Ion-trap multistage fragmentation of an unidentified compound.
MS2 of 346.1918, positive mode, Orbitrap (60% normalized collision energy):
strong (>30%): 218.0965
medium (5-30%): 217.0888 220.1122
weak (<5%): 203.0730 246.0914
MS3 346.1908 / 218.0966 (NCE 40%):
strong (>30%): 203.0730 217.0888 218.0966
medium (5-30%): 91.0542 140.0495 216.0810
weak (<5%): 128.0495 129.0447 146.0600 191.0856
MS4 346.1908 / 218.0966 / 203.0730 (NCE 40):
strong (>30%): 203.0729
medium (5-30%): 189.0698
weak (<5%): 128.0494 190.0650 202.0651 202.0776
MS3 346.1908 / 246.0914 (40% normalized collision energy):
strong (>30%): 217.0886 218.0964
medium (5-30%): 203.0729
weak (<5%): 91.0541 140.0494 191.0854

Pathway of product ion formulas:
C22H24N3O+, minus C6H12N2O gives C16H12N+, minus CH3 gives C15H9N+
C22H24N3O+, minus C5H12N2 gives C17H12NO+
What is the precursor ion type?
[M+H]+
Deduce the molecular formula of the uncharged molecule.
C22H23N3O
SMILES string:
Cc1cccc(-c2cc(C(=O)N3CCN(C)CC3)c3ccccc3n2)c1
